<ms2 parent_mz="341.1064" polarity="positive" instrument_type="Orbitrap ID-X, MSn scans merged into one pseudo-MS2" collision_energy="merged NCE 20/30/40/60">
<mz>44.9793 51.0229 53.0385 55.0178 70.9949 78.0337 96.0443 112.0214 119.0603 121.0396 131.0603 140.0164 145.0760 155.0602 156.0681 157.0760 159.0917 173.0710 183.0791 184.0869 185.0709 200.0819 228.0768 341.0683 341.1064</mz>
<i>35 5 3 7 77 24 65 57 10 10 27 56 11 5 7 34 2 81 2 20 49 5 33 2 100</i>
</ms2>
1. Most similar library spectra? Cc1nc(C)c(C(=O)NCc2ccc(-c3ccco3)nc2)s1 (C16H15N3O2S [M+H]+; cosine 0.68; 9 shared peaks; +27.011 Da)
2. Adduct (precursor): [M+H]+
3. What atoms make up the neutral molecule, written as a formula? C17H16N4O2S
4. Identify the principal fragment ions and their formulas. 173.0710 C10H9N2O+, 140.0164 C6H6NOS+, 112.0214 C5H6NS+
5. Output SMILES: Cc1nc(C)c(C(=O)N2CCc3nc4ccccn4c(=O)c3C2)s1
